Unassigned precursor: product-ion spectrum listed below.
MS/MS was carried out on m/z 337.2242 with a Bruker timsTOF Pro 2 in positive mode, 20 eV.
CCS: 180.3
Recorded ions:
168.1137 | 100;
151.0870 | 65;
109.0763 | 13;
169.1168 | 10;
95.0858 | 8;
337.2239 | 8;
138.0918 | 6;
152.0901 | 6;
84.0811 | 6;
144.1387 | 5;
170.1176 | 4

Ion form [M+H]+; neutral M computed as 337.2242 - 1.0073 = 336.2169.
Of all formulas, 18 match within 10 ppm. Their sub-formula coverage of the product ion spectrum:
C17H28N4O3 +2.3 ppm, 96%
C15H25FN8 -5.0 ppm, 91%
C11H29N8O2P +5.4 ppm, 71%
C10H25FN10O2 +6.9 ppm, 71%
C12H26F2N8O -8.4 ppm, 71%
Assigned: C17H28N4O3; ppm error +2.3; rings + double bonds 6.
Annotated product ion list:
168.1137 C8H14N3O+, loss of C9H15NO2
151.0870 C8H11N2O+, loss of C9H18N2O2
144.1387 C8H18NO+, loss of C9H11N3O2
138.0918 C8H12NO+, loss of C9H17N3O2
109.0763 C6H9N2+, loss of C11H20N2O3
95.0858 C7H11+, loss of C10H18N4O3
84.0811 C5H10N+, loss of C12H19N3O3
Formula C17H28N4O3 - structure C1CCC(NC(=O)NCC2(CCOC)CCC2)(c2noc(C)n2)C1.
